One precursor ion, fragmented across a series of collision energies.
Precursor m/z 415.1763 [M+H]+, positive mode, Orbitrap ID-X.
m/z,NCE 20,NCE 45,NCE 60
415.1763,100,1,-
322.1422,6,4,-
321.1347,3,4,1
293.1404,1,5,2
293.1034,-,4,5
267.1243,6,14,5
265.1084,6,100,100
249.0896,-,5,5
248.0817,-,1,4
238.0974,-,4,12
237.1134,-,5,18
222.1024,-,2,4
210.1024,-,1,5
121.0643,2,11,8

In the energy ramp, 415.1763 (C24H23N4O3+) starts as the base peak and 265.1084 (C15H13N4O+) ends as it.
1. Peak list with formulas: 267.1243 C15H15N4O+, 265.1084 C15H13N4O+, 238.0974 C14H12N3O+, 237.1134 C14H13N4+, 121.0643 C8H9O+
2. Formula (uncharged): C24H22N4O3
3. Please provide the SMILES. CC(Oc1ccccc1)C(=O)N1CCc2c(nc3cc(-c4ccccc4)[nH]n3c2=O)C1
